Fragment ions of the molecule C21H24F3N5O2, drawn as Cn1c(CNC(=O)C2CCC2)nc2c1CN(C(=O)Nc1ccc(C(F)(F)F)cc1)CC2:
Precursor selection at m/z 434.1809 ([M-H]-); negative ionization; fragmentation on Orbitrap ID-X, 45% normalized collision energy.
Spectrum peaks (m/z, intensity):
above 30% of base peak at m/z 41.9982 [CNO-], 98.0609 [C5H8NO-], 148.0880 [C8H10N3-], 160.0379 [C7H5F3N-], 186.0172 [C8H3F3NO-].
5-30% at m/z 117.0462 [C7H5N2-], 133.0643 [C7H7N3-], 245.1415, 247.1563 [C13H19N4O-], 277.0828.
